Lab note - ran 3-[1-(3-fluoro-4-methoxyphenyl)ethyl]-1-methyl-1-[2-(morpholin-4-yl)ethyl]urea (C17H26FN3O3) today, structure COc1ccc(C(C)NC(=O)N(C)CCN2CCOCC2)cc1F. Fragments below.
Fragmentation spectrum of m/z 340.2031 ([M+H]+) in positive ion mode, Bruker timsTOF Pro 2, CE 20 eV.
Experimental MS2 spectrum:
strong (>30%): 145.135 [C7H17N2O+] 340.204 [C17H27FN3O3+] 153.072 [C9H10FO+]
medium (5-30%): 101.072 [C4H9N2O+] 114.092 [C6H12NO+] 253.135 [C13H18FN2O2+] 188.140 [C8H18N3O2+]
